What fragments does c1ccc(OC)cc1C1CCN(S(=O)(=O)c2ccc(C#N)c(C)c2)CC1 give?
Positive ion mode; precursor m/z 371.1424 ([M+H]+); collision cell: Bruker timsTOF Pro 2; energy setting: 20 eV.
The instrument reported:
# m/z, height, assignment
175.112, 3, C12H15O+
176.108, 13, C11H14NO+
180.012, 8, C8H6NO2S+
190.123, 16, C12H16NO+
191.131, 22, C12H17NO+
209.038, 39, C9H9N2O2S+
263.085, 75, C13H15N2O2S+
371.143, 100, C20H23N2O3S+
CCS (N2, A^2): 194.7
